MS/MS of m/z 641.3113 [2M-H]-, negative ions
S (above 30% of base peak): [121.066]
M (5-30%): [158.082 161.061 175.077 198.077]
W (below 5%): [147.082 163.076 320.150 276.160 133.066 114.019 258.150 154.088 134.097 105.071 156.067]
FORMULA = C17H23NO5
FRAGMENTS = 161.061 C10H9O2-; 158.082 C7H12NO3-; 121.066 C8H9O-
NAME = 2-[2-(2,4-dimethylphenoxy)-N-(oxan-4-yl)acetamido]acetic acid
SMILES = Cc1ccc(OCC(=O)N(CC(=O)O)C2CCOCC2)c(C)c1
INSTRUMENT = Bruker timsTOF Pro 2
COLLISION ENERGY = 60 eV
CCS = 253.7
